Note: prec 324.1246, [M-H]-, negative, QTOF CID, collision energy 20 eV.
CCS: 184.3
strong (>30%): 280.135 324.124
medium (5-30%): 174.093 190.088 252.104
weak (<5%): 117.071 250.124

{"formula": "C19H19NO4", "smiles": "O=C(O)c1ccc(CNC(=O)C2CCOC2c2ccccc2)cc1", "name": "rac-4-({[(2R,3R)-2-phenyloxolan-3-yl]formamido}methyl)benzoic acid"}
